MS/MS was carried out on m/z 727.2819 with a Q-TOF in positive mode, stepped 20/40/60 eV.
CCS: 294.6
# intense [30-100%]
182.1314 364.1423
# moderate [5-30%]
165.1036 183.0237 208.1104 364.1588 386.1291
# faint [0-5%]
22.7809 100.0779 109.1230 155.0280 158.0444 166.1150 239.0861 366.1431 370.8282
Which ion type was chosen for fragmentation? [2M+H]+. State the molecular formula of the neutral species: C16H21N5O3S. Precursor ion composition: C32H43N10O6S2+. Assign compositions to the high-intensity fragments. 165.1036 C9H13N2O+, 155.0280 C6H7N2OS+. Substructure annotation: urea; pyrazole; thiazole. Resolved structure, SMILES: s1c(NC(=O)NC2CCCOC2c2cnn(C)c2)nc2c1COCC2.
